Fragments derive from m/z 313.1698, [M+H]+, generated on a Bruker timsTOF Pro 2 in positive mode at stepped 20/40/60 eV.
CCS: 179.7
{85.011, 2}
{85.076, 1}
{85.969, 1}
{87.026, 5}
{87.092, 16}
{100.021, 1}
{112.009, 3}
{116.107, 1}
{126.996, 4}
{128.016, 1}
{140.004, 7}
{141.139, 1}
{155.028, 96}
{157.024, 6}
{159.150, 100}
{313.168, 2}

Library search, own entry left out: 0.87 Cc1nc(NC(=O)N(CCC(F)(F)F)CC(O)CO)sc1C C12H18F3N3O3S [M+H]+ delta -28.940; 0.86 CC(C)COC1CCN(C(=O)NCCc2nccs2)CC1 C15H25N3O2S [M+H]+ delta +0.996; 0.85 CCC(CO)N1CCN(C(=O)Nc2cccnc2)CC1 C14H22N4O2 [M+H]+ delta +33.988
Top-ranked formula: C14H24N4O2S
Major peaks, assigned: 159.150 C8H19N2O+; 155.028 C6H7N2OS+; 140.004 C5H4N2OS+; 126.996 C4H3N2OS+; 87.092 C4H11N2+
How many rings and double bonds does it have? 5
Best-matching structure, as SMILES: n1cc(CC)sc1NC(=O)N1CCN(C(CC)CO)CC1
